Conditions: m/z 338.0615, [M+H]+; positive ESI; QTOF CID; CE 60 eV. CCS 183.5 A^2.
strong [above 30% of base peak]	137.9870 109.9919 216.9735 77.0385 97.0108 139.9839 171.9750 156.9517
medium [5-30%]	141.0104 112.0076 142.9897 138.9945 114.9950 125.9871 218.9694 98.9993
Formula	C16H16ClNO3S
Smiles	CCc1cccc(NC(=O)c2ccc(Cl)c(S(C)(=O)=O)c2)c1
Name	4-chloro-N-(3-ethylphenyl)-3-methanesulfonylbenzamide
